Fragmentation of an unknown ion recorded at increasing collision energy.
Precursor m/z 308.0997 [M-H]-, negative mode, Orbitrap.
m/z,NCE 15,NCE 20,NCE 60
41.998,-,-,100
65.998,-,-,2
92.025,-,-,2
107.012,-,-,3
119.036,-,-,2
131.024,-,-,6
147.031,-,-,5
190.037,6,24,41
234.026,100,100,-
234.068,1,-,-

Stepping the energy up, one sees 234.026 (C8H4N5O4-) lose its lead to 41.998 (CNO-).
1. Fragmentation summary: 234.026 C8H4N5O4-, 190.037 C7H4N5O2-, 41.998 CNO-
2. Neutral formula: C12H15N5O5
3. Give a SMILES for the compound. n1cn(CC(=O)O)c2[nH]c(NC(=O)OC(C)(C)C)nc(=O)c12
